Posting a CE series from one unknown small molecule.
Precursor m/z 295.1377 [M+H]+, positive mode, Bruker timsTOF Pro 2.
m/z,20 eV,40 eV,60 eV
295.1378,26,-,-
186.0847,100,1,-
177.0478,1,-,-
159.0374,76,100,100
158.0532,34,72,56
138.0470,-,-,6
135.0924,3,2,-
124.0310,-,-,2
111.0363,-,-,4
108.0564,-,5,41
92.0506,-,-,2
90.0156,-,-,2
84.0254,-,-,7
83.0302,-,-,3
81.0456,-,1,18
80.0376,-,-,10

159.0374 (C6H5F2N2O+) becomes the base peak at high energy, while 186.0847 (C8H10F2N3+) holds that role at low energy.
- Formula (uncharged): C14H16F2N4O
- Top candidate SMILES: CCN(C(=O)c1cc(C(F)F)n(C)n1)c1ncccc1C
